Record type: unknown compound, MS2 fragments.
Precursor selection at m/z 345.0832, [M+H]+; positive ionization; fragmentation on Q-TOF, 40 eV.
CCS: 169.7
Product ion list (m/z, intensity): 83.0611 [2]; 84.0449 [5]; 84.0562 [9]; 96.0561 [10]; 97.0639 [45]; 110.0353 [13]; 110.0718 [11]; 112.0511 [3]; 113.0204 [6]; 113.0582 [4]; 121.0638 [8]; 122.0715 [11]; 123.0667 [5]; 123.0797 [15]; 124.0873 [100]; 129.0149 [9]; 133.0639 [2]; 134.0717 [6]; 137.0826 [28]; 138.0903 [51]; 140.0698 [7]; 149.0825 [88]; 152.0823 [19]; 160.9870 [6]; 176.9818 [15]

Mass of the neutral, [M+H]+ basis: 345.0832 - 1.0073 = 344.0759 Da
Elemental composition C13H14F2N4O3S (+1.3 ppm, RDBE 8), picked from 113 formulas within 10 ppm.
Top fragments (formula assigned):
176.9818 C6H3F2O2S+, loss of C7H12N4O
152.0823 C7H10N3O+, loss of C6H5F2NO2S
149.0825 C7H9N4+, loss of C6H6F2O3S
137.0826 C6H9N4+, loss of C7H6F2O3S
124.0873 C6H10N3+, loss of C7H5F2NO3S
Which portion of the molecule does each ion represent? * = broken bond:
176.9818 *S(=O)(=O)c1ccc(F)cc1F
152.0823 *C1CCOC1c1nc(C)n[nH]1
Annotation: Cc1n[nH]c(C2OCCC2NS(=O)(=O)c2ccc(F)cc2F)n1, C13H14F2N4O3S
